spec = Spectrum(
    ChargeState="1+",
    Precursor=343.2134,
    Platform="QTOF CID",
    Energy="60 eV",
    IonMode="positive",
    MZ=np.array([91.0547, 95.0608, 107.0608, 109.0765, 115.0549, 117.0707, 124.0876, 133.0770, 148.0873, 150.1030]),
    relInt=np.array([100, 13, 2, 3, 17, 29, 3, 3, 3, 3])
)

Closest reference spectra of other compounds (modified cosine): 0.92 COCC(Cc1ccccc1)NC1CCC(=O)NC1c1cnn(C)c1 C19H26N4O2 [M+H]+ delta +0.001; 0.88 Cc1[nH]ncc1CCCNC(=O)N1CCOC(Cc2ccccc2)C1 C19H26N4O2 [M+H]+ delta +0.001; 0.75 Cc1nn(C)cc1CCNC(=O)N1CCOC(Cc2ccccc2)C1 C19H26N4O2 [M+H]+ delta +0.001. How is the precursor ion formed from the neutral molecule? [M+H]+. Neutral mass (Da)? 342.2056. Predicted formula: C19H26N4O2. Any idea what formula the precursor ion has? C19H27N4O2+. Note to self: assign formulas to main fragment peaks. 148.0873 C8H10N3+, 133.0770 C8H9N2+, 117.0707 C9H9+, 115.0549 C9H7+, 109.0765 C6H9N2+, 95.0608 C5H7N2+, 91.0547 C7H7+. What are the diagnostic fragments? 91.0547 = benzyl/tropylium. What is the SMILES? C(COC)(Cc1ccccc1)NC1CCC(=O)NC1c1ccnn1C. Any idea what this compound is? (5R,6R)-5-[(1-methoxy-3-phenylpropan-2-yl)amino]-6-(1-methyl-1H-pyrazol-5-yl)piperidin-2-one.
